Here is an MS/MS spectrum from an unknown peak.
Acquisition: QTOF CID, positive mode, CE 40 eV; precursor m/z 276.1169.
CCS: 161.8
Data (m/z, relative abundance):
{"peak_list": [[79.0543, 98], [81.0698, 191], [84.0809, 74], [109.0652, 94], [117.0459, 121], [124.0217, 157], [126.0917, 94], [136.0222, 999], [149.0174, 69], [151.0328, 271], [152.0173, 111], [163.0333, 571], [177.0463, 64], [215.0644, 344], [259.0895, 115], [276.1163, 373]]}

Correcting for [M+H]+, the parent compound comes out at 276.1169 - 1.0073 = 275.1096 Da.
Only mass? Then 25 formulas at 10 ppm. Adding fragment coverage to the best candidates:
C14H17N3OS +1.4 ppm, 98%
C11H18FN3O2S -2.7 ppm, 79%
C12H22NO2PS -4.6 ppm, 98%
C11H15F2N3O3 +5.4 ppm, 98%
C7H14FN9S +7.0 ppm, 98%
Candidates C14H17N3OS and C11H15F2N3O3 explain the spectrum equally; C14H17N3OS is correct (+1.4 ppm, RDBE 8).
The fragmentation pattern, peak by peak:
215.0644 C12H11N2S+, loss of C2H7NO
163.0333 C8H7N2S+, loss of C6H11NO
151.0328 C7H7N2S+, loss of C7H11NO
136.0222 C7H6NS+, loss of C7H12N2O
81.0698 C6H9+, loss of C8H9N3OS
Output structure NC(=O)CC1CCN(c2snc3ccccc23)CC1, formula C14H17N3OS.
